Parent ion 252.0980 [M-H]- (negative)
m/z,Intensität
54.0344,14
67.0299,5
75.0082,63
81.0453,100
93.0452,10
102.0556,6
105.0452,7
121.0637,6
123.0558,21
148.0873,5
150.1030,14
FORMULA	C11H15N3O4
RDBE	6
GROUPS	carboxylic acid, lactam, morpholine, pyrazole
SMILES	CCN1C(=O)COC(C(=O)O)C1c1ccnn1C
INSTRUMENT	Orbitrap ID-X
COLLISION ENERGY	NCE 60%
